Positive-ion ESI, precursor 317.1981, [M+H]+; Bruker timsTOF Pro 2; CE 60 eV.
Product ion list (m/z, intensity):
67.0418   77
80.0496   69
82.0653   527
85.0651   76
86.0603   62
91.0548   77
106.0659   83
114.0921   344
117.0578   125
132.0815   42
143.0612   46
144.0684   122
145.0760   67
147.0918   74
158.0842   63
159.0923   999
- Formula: C17H24N4O2
- SMILES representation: COCC1(C(=O)NCc2nc3cc(C)ccc3n2C)CCCN1
